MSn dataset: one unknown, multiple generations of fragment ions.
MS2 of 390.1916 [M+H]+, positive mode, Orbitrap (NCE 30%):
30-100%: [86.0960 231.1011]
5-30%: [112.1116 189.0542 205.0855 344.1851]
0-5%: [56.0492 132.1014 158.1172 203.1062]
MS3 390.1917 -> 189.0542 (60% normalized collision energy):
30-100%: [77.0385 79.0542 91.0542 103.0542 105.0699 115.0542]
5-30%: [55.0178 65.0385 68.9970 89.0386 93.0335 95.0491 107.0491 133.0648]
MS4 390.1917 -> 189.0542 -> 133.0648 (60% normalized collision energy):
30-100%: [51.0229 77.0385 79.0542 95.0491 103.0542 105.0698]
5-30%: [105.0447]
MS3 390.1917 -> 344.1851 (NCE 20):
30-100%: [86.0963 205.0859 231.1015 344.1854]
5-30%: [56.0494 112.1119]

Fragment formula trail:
C21H28NO6+ -(C10H19NO3)-> C11H9O3+ -(C2O2)-> C9H9O+
C21H28NO6+ -(CH2O2)-> C20H26NO4+
Elemental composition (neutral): C21H27NO6. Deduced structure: CCCc1cc(=O)oc2cc(OC(C)C(=O)NC(CC(C)C)C(=O)O)ccc12.
